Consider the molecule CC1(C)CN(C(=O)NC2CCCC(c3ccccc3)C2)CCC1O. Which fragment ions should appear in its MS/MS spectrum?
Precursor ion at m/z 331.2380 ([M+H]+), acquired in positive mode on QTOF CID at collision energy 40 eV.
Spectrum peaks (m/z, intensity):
70.0657 194 C4H8N+
81.0706 34 C6H9+
83.0862 90 C6H11+
91.0547 233 C7H7+
95.0862 92 C7H11+
112.1126 999 C7H14N+
113.0965 28 C7H13O+
117.0704 33 C9H9+
130.1231 351 C7H16NO+
138.0918 190 C8H12NO+
156.1024 32 C8H14NO2+
CCS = 186.1
